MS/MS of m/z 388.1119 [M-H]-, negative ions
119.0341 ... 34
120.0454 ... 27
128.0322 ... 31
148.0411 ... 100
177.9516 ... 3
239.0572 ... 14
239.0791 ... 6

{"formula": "C19H17F2N3O4", "precursor_ion": "C19H16F2N3O4-", "fragments": "128.0322 C6H4F2N-; 120.0454 C7H6NO-", "smiles": "O=C1COc2ccccc2N1CCC(=O)NCC(=O)Nc1ccc(F)c(F)c1", "name": "N-{[(3,4-difluorophenyl)carbamoyl]methyl}-3-(3-oxo-3,4-dihydro-2H-1,4-benzoxazin-4-yl)propanamide", "instrument": "Bruker timsTOF Pro 2", "collision_energy": "40 eV", "ccs": "185.8"}
